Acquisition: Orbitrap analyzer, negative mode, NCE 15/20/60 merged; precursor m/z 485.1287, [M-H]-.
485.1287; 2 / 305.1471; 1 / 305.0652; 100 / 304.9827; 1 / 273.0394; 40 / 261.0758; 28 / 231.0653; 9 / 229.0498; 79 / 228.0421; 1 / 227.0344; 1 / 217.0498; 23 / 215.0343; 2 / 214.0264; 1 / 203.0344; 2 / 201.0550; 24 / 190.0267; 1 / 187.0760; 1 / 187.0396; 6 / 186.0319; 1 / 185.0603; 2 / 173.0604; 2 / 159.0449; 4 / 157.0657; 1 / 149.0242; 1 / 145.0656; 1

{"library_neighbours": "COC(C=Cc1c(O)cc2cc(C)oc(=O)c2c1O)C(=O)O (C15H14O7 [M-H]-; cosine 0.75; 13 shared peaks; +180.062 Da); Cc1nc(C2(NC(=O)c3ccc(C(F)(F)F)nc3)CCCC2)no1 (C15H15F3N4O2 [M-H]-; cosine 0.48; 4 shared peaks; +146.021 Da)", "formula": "C21H26O13", "precursor_ion": "C21H25O13-", "class": "Organoheterocyclic compounds > Benzoxepines", "smiles": "COC1CC(OC(O)C(O)C(O)C(O)C(O)CO)c2c(cc3cc(C)oc(=O)c3c2O)OC1=O"}
